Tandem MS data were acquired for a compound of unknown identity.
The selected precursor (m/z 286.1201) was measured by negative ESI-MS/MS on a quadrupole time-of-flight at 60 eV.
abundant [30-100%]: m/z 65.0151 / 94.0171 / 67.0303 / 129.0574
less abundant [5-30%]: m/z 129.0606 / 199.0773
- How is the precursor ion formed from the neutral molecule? [M-H]-
- Neutral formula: C15H17N3O3
- Substructure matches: ester, amide, methoxy, benzene ring, pyrazole
- Write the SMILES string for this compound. COC(=O)C(C)Cc1ccc(NC(=O)c2cc[nH]n2)cc1
